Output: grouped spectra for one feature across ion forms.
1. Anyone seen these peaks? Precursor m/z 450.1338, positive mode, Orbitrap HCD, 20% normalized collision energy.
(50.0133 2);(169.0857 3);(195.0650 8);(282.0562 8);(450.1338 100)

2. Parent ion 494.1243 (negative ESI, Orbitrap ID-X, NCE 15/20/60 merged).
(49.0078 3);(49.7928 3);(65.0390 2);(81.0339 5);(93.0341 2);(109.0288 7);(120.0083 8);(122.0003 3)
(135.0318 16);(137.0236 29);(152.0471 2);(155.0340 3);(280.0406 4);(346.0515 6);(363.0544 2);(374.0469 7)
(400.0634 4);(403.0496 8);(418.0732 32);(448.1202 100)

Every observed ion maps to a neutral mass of 449.1265 from 450.1338 as [M+H]+, 449.1261 from 494.1243 as [M+HCOO]-.
Q: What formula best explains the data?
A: C25H20FNO6
Q: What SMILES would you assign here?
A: COc1cc(C(=O)Nc2ccc3oc(-c4ccccc4F)cc(=O)c3c2)cc(OC)c1OC
